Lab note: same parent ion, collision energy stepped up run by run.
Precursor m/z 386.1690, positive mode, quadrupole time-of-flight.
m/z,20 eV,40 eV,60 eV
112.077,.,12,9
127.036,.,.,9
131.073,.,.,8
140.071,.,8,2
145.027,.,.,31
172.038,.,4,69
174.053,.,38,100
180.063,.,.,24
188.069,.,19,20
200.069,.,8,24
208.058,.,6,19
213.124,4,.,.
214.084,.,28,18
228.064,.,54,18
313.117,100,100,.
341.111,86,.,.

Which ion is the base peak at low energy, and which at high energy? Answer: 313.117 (C15H16F3N2O2+) and 174.053 (C8H7F3N+), respectively.
- Ion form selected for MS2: [M+H]+
- Determine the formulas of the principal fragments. 341.111 C16H16F3N2O3+, 313.117 C15H16F3N2O2+, 228.064 C11H9F3NO+, 214.084 C11H11F3N+, 200.069 C10H9F3N+, 188.069 C9H9F3N+, 174.053 C8H7F3N+, 172.038 C8H5F3N+
- What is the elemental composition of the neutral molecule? C18H22F3N3O3
- Any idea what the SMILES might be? N(CC)(CC(=O)NCC)C(=O)C1CC(=O)N(c2cccc(C(F)(F)F)c2)C1
